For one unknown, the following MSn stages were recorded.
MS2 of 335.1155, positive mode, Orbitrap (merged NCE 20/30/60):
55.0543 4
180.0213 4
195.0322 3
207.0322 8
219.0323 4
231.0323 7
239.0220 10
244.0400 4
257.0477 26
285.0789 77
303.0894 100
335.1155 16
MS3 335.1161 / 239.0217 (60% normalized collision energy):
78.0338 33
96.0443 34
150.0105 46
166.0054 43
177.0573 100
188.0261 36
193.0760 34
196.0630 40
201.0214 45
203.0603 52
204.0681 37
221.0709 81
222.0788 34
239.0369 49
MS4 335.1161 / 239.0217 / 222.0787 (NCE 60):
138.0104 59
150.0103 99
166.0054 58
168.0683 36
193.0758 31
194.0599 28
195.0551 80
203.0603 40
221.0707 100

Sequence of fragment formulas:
C17H20ClN2O3+, minus C7H12 gives C10H8ClN2O3+
adduct: [M+H]+
formula: C17H19ClN2O3
smiles: COC(=O)c1c(NC2CCCCC2)c2cccc(Cl)c2[nH]c1=O
name: METHYL 8-CHLORO-4-(CYCLOHEXYLAMINO)-2-OXO-1,2-DIHYDROQUINOLINE-3-CARBOXYLATE
